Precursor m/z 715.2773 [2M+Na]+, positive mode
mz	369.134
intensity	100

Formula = C17H19FN4O3
Precursor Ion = C34H38F2N8NaO6+
Fragments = 369.134 C17H19FN4NaO3+
Instrument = Bruker timsTOF Pro 2
Collision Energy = stepped 20/40/60 eV
Ccs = 279.4
